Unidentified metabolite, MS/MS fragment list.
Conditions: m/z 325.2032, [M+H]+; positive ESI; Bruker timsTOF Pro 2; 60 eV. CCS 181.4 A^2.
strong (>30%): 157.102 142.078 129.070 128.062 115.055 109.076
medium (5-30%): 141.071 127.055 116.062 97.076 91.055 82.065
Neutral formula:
C19H24N4O
Detected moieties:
urea, benzene ring, pyrazole
Molecular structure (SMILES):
Cn1nccc1CCNC(=O)NC1CC2CCCc3cccc1c32
What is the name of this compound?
1-(1,2,2a,3,4,5-hexahydroacenaphthylen-1-yl)-3-[2-(1-methyl-1H-pyrazol-5-yl)ethyl]urea
